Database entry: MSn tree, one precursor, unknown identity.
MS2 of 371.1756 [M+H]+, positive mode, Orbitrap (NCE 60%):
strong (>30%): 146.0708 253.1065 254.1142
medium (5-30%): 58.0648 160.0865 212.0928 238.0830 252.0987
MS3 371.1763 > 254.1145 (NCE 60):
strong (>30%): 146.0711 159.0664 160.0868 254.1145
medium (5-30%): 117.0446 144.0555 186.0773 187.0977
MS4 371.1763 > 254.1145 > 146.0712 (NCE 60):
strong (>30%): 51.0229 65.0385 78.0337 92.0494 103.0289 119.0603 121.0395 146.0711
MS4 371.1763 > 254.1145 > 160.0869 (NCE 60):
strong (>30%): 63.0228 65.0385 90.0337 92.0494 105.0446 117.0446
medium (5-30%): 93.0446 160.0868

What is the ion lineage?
C17H23N8S+ -(C5H11NS)-> C12H12N7+ -(C4H4N4)-> C8H8N3+
C17H23N8S+ -(C5H11NS)-> C12H12N7+ -(C3H2N4)-> C9H10N3+
FORMULA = C17H22N8S
SMILES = c1(SCC)nc2ncc(-c3ccnc(N4CCN(C)CC4)n3)c(C)n2n1
